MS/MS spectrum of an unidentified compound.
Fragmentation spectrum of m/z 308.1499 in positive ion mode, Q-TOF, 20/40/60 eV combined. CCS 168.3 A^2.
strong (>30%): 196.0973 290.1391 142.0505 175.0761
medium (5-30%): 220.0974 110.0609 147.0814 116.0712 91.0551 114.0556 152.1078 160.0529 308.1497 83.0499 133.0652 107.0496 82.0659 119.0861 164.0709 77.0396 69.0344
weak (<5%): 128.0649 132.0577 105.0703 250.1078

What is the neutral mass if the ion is [M+H]+? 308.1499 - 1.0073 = 307.1426 Da.
10 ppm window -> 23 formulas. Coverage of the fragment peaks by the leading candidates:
C9H21N7O3S -0.1 ppm, 92%
C16H21NO5 +2.1 ppm, 99%
C14H23F2NO2S +2.8 ppm, 79%
C10H22N5O4P +5.5 ppm, 92%
C9H18FN7O4 +7.1 ppm, 97%
Formula C16H21NO5 matches the most product ion signal (+2.1 ppm, 7 rings plus double bonds).
Explained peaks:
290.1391 C16H20NO4+, loss of water (H2O)
220.0974 C12H14NO3+, loss of C4H8O2
196.0973 C10H14NO3+, loss of C6H8O2
175.0761 C11H11O2+, loss of C5H11NO3
147.0814 C10H11O+, loss of C6H11NO4
142.0505 C6H8NO3+, loss of C10H14O2
116.0712 C5H10NO2+, loss of C11H12O3
110.0609 C6H8NO+, loss of C10H14O4
91.0551 C7H7+, loss of C9H15NO5
Assign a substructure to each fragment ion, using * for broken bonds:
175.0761 *C(=O)C(Oc1ccccc1)C(*)(C)C
147.0814 *C(Oc1ccccc1)C(*)(C)C
142.0505 *C(=O)N1CC(C)(C(=O)O)C1
116.0712 *N1CC(C)(C(=O)O)C1
What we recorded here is 1-(3-hydroxy-3-methyl-2-phenoxybutanoyl)-3-methylazetidine-3-carboxylic acid, with formula C16H21NO5 and SMILES CC1(C(=O)O)CN(C(=O)C(Oc2ccccc2)C(C)(C)O)C1.
WARNING: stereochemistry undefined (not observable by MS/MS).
